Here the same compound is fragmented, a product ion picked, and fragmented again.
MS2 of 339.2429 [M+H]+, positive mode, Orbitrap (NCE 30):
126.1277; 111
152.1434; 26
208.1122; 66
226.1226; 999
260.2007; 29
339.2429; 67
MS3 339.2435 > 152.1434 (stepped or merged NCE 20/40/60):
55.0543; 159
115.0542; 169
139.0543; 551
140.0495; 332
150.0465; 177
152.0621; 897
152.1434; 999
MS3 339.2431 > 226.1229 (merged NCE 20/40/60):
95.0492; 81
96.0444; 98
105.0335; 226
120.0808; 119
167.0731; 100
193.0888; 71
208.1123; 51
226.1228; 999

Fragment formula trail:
C22H31N2O+ -(C12H13NO)-> C10H18N+
C22H31N2O+ -(C7H15N)-> C15H16NO+
formula	C22H30N2O
class	Phenylbutylamines
smiles	CC1CCCC(C)N1CCCC(O)(c1ccccc1)c1ccccn1
name	Pirmenol
